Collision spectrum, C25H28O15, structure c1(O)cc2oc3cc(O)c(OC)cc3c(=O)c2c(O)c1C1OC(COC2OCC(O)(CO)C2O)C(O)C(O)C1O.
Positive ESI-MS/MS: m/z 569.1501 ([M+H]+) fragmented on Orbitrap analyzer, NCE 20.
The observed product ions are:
87.0440;102 [C4H7O2+] 97.0283;84 [C5H5O2+] 115.0390;169 [C5H7O3+] 133.0495;104 [C5H9O4+] 287.0557;214 [C15H11O6+]
317.0660;999 [C16H13O7+] 341.0657;332 [C18H13O7+] 371.0763;208 [C19H15O8+] 383.0765;112 [C20H15O8+] 401.0872;169 [C20H17O9+]
419.0977;509 [C20H19O10+] 437.1079;150 [C20H21O11+]
